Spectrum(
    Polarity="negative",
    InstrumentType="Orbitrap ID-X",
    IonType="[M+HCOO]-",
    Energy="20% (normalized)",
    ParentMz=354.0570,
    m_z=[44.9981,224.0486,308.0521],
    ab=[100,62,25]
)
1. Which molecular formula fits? C15H16ClNO2S
2. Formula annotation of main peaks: 308.0521 C15H15ClNO2S-, 224.0486 C11H11ClNO2-
3. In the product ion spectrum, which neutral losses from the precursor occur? CH2O2 (formic acid from the adduct) to 308.0521
4. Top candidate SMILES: O=C(CCc1cccc(Cl)c1)NCC(O)c1cccs1
